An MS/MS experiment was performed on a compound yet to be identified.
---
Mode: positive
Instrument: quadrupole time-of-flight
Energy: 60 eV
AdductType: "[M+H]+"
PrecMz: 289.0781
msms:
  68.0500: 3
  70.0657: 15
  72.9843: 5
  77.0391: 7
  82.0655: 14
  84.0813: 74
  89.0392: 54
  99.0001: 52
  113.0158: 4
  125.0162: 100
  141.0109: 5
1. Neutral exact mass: 288.0699
2. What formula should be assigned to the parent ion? C12H18ClN2O2S+
3. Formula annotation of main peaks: 125.0162 C5H5N2S+; 89.0392 C7H5+; 84.0813 C5H10N+; 82.0655 C5H8N+; 70.0657 C4H8N+
4. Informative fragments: 77.0391 = phenyl; 70.0657 = pyrrolinium (proline/pyrrolidine immonium)
5. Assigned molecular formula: C12H17ClN2O2S
6. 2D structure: Cc1ccc(S(=O)(=O)NCC2CCCN2)c(Cl)c1
